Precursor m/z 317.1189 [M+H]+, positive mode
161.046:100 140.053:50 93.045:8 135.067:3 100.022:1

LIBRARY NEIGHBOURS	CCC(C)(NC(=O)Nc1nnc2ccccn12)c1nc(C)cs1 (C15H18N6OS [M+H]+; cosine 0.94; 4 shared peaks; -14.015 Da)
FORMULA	C14H16N6OS
FRAGMENTS	161.046 C7H5N4O+; 140.053 C7H10NS+
GROUPS	urea; pyridine; thiazole
SMILES	Cc1csc(C(C)(C)NC(=O)Nc2nnc3ccccn23)n1
INSTRUMENT	Bruker timsTOF Pro 2
COLLISION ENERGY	40 eV
CCS	175.6
